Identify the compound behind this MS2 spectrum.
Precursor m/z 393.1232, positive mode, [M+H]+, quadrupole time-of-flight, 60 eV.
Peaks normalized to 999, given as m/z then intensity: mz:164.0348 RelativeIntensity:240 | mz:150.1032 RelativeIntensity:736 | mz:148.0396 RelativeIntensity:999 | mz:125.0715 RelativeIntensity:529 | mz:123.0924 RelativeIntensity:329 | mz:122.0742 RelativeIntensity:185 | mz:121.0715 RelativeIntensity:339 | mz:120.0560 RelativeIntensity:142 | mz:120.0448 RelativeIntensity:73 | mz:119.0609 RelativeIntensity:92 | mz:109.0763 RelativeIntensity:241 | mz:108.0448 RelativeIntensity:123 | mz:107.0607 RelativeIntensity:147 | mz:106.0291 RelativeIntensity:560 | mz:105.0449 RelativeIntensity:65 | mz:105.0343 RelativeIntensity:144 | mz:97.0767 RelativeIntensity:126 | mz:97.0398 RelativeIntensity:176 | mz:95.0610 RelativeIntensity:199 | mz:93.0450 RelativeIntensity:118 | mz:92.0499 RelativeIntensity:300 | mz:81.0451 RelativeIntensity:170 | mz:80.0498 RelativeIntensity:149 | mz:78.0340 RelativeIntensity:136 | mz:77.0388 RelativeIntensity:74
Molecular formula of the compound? C17H20N4O5S
Which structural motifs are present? lactam, sulfonamide, benzene ring, morpholine, pyrazole
Any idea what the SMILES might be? CCn1cc(C2CN(S(=O)(=O)c3ccc4c(c3)NC(=O)CO4)CCO2)cn1
